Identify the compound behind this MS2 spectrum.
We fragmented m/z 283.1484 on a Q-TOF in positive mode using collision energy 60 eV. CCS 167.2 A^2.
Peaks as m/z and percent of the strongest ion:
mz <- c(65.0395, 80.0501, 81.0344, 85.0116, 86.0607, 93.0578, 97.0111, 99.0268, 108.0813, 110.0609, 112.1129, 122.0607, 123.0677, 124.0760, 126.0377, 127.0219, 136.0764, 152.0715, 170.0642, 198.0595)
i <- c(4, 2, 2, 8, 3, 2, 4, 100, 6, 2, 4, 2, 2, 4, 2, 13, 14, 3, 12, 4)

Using [M+H]+, the arithmetic 283.1484 - 1.0073 gives 282.1411 Da for M.
Considering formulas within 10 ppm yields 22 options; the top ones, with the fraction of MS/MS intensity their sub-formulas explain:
C11H23FN2O3S -0.8 ppm, 56%
C7H22N8S2 +0.8 ppm, 55%
C14H22N2O2S +3.3 ppm, 92%
C7H19FN8OS +8.7 ppm, 87%
C9H20F2N6S -9.6 ppm, 63%
m/z 198.0595 fits C9H12NO2S+ from C14H22N2O2S but has no sub-formula in C7H19FN8OS.
Fragment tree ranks C14H22N2O2S first (+3.3 ppm, RDBE 5).
Candidate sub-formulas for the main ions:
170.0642 C8H12NOS+, loss of C6H11NO
136.0764 C8H10NO+, loss of C6H13NOS
127.0219 C6H7OS+, loss of C8H16N2O
112.1129 C7H14N+, loss of C7H9NO2S
108.0813 C7H10N+, loss of C7H13NO2S
99.0268 C5H7S+, loss of C9H16N2O2
97.0111 C5H5S+, loss of C9H18N2O2
85.0116 C4H5S+, loss of C10H18N2O2
65.0395 C5H5+, loss of C9H18N2O2S
Portions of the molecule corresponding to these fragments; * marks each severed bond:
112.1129 *CCN1CCCCC1
99.0268 *CC1(*)CCSC1
97.0111 *CC1(*)CCSC1
85.0116 *C1(*)CCSC1
Confirmed: O=C1CC2(CCSC2)C(=O)N1CCN1CCCCC1 (C14H22N2O2S).
